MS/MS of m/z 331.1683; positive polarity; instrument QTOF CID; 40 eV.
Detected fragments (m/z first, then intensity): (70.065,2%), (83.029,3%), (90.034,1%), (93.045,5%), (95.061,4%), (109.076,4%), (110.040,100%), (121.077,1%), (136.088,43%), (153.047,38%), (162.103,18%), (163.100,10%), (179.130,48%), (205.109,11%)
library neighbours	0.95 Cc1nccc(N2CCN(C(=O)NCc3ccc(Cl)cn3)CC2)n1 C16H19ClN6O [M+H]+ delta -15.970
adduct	[M+H]+
formula	C16H19FN6O
fragments	205.109 C10H13N4O+; 153.047 C7H6FN2O+; 110.040 C6H5FN+; 95.061 C5H7N2+; 93.045 C5H5N2+
smiles	Cc1nccc(N2CCN(C(=O)NCc3ncccc3F)CC2)n1
